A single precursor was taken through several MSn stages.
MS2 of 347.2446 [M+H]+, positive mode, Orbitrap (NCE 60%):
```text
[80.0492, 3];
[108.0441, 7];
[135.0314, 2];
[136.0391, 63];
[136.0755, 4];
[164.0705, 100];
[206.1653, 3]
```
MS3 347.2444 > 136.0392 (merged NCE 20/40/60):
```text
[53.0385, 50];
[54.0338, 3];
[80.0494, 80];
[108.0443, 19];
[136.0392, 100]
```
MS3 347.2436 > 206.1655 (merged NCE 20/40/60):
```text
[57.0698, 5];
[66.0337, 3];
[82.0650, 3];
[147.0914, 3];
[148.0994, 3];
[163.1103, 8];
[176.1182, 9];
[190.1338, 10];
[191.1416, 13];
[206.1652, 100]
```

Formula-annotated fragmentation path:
C19H31N4O2+ -(C12H25N3)-> C7H6NO2+
C19H31N4O2+ -(C7H11NO2)-> C12H20N3+
Formula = C19H30N4O2
Smiles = CCOc1cc(C(=O)N2CCC(N3CCN(C)CC3)CC2)ccc1N
